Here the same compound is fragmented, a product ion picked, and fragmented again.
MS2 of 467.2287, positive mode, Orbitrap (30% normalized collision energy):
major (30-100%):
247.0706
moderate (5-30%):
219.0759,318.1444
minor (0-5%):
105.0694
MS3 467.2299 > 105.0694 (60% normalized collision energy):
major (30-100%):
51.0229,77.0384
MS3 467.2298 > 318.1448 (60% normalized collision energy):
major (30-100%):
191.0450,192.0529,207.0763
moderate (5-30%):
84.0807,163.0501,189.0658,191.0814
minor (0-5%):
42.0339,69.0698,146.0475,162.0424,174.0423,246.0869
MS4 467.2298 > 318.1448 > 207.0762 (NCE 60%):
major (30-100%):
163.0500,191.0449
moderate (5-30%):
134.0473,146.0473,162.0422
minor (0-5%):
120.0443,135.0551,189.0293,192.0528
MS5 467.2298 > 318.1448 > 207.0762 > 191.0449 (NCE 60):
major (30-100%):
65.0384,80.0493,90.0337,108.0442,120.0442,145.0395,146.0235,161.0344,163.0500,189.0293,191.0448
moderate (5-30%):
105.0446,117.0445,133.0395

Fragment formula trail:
C25H31N4O5+ -(C17H22N4O5)-> C8H9+
C25H31N4O5+ -(C9H11NO)-> C16H20N3O4+ -(C6H9NO)-> C10H11N2O3+ -(CH4)-> C9H7N2O3+
What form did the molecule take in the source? [M+H]+
Formula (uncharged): C25H30N4O5
Is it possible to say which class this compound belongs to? Carboxylic acids and derivatives / Amino acids, peptides, and analogues
Proposed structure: COc1cc2ncn(CC(=O)NC(C(=O)NCCc3ccccc3)C(C)C)c(=O)c2cc1OC
